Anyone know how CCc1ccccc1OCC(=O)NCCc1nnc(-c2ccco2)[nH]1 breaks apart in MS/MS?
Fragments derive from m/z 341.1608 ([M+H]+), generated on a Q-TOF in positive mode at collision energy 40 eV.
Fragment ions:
>30%: 161.0595 [C10H9O2+] 162.0667 [C8H8N3O+]
5-30%: 105.0707 [C8H9+] 134.0722 [C7H8N3+] 135.0811 [C9H11O+] 149.0592 [C9H9O2+] 150.0669 [C7H8N3O+] 177.0777 [C8H9N4O+] 191.0939 [C9H11N4O+]
<5%: 103.0550 [C8H7+] 120.0574 [C6H6N3+] 179.0936 [C8H11N4O+]
Collision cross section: 186.8
